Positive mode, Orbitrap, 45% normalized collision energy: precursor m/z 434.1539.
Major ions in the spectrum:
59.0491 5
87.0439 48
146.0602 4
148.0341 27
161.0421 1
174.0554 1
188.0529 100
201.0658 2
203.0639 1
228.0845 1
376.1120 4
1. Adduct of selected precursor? [M+H]+
2. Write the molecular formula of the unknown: C24H23N3O3S
3. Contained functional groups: benzene ring, thiazole
4. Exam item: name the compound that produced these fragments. PHT-7.3
5. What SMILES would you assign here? Cc1ccc(-c2csc(Cn3nc(CC4OCCCO4)c4ccccc4c3=O)n2)cc1
